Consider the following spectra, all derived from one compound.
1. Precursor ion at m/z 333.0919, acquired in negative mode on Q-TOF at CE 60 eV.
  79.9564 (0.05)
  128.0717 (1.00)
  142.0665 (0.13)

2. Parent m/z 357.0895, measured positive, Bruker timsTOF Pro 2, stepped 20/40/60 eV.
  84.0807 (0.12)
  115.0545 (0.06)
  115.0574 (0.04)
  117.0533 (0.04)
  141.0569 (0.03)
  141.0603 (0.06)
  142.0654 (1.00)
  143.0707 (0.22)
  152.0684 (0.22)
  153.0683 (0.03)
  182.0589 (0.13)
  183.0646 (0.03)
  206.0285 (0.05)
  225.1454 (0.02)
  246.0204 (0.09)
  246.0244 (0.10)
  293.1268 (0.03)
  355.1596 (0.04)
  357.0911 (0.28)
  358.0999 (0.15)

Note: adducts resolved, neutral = 334.0992 from 333.0919 as [M-H]-; 334.1003 from 357.0895 as [M+Na]+.
{"formula": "C16H18N2O4S", "fragments": "from the [M-H]- precursor, 142.0665 C10H8N-, 128.0717 C6H10NO2-, 79.9564 O3S-", "smiles": "CC1(C(=O)O)CCCN1S(=O)(=O)Cc1cccc2cccnc12"}
